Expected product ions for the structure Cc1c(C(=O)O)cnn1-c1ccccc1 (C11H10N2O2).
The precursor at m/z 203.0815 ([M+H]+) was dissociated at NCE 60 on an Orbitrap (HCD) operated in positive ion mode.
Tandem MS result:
- BIG PEAKS: 91.0541 95.0491 117.0573 118.0651
- MID-SIZE PEAKS: 51.0229 65.0385 77.0385 [C6H5+] 89.0385 104.0494 105.0447 115.0542 116.0495 119.0604 130.0652 132.0808 142.0527 [C9H6N2+]
